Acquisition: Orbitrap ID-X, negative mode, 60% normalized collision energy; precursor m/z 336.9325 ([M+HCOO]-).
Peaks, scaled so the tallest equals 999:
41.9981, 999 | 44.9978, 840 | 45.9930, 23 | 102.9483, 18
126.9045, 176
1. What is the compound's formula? C7H5IN2O3
2. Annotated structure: NC(=O)c1ccc(I)c([N+](=O)[O-])c1
3. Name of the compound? 4-Iodo-3-nitrobenzamide
